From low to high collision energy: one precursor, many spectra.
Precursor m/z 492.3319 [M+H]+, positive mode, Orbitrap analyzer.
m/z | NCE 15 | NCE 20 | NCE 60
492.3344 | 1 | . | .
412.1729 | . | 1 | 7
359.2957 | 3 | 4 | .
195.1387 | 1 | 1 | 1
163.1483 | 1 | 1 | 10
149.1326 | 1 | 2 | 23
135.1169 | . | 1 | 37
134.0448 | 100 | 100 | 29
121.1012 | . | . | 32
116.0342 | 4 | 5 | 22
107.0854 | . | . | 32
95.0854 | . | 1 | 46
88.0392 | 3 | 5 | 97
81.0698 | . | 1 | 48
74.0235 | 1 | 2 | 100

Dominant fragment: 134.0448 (C4H8NO4+) at low energy, 74.0235 (C2H4NO2+) at high energy.
- Interpreted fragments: 149.1326 C11H17+, 135.1169 C10H15+, 134.0448 C4H8NO4+, 121.1012 C9H13+, 116.0342 C4H6NO3+, 107.0854 C8H11+, 95.0854 C7H11+, 88.0392 C3H6NO2+
- Elemental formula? C28H45NO6
- SMILES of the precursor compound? CC(CCC(=O)O)C1CCC2C3CCC4CC(OC(=O)C(N)CC(=O)O)CCC4(C)C3CCC12C
- Name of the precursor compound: alpha-2,3-sialyltransferase-IN-1
